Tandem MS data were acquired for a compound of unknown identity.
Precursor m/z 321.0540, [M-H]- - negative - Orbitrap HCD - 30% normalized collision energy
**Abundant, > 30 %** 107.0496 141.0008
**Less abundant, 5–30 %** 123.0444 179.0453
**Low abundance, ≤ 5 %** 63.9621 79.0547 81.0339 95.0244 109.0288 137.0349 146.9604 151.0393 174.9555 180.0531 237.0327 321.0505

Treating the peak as [M-H]- leaves a neutral of 321.0540 + 1.0073 = 322.0613 Da.
The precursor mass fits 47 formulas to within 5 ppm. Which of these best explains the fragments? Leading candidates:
C9H15ClN6O3S -0.7 ppm, 98%
C12H16F2N2O2S2 -2.6 ppm, 99%
C14H14N2O5S -3.3 ppm, 98%
C13H20FO2PS2 -4.2 ppm, 95%
C12H13F3N2O3S +4.3 ppm, 98%
Equal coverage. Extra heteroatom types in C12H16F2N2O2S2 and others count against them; C14H14N2O5S stands (-3.3 ppm, RDBE 9).
So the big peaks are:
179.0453 C8H7N2O3-, loss of C6H6O2S
141.0008 C6H5O2S-, loss of C8H8N2O3
81.0339 C5H5O-, loss of C9H8N2O4S
Suggested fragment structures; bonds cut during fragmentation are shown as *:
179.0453 *NN=C(C)c1c(O)cc(C)oc1=O
141.0008 *S(=O)(=O)c1ccccc1
Spectrum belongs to N'-[1-(4-hydroxy-6-methyl-2-oxo-2H-pyran-3-yl)ethylidene]benzenesulfonohydrazide (C14H14N2O5S); structure given as Oc1cc(C)oc(=O)c1C(C)=NNS(=O)(=O)c1ccccc1.
